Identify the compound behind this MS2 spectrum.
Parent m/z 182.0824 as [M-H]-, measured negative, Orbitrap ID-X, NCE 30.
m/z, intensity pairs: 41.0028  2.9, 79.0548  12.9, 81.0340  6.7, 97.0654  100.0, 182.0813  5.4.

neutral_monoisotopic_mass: 183.0895
Which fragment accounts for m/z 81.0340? C5H5O-
Molecular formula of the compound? C9H13NO3
How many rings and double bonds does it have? 4
Structure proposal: c1(C(C)(C)C(=O)O)c(C)noc1C
